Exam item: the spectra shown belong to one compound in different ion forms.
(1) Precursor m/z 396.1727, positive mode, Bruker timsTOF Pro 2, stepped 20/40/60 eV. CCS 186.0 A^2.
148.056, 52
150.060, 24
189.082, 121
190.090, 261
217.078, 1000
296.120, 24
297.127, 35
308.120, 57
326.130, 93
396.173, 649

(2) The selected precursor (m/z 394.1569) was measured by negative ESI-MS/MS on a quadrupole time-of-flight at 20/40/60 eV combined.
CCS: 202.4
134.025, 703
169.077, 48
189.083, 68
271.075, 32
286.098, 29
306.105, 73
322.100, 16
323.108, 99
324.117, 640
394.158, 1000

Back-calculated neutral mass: 395.1654 from 396.1727 as [M+H]+, 395.1642 from 394.1569 as [M-H]-.
Q: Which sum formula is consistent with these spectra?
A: C22H22FN3O3
Q: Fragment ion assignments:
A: from the [M-H]- precursor, 324.117 C18H15FN3O2-; 306.105 C18H13FN3O-; 189.083 C11H10FN2-; 169.077 C11H9N2-; 134.025 C7H4NO2-
Q: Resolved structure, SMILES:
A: Cc1cc(C)n(-c2ccc(C(=O)Nc3ccccc3OC3CCOC3)cc2F)n1
